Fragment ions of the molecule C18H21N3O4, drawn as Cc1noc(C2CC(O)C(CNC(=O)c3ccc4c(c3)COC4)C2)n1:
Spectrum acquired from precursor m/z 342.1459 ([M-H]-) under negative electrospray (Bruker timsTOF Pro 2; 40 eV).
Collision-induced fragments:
strong (>30%): 162.056 [C9H8NO2-]
medium (5-30%): 107.050 [C7H7O-] 119.051 [C8H7O-] 342.146 [C18H20N3O4-] 123.055 [C6H7N2O-] 146.049 [C8H6N2O-]
weak (<5%): 96.032 95.051 [C6H7O-] 131.061 [C8H7N2-]
CCS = 201.1
